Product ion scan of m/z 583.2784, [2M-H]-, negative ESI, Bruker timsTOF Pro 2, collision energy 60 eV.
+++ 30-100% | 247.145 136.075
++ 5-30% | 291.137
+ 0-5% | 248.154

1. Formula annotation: C15H20N2O4
2. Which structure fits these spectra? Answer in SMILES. CC(C)c1cc(C(=O)N2CC(C)C(C(=O)O)C2)cc(O)n1
